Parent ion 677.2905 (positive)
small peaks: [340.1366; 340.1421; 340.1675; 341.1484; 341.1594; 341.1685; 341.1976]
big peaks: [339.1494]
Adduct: [2M+H]+
Formula: C15H22N4O3S
Precursor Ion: C30H45N8O6S2+
Instrument: Bruker timsTOF Pro 2
Collision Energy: 20 eV
Ccs: 256.4
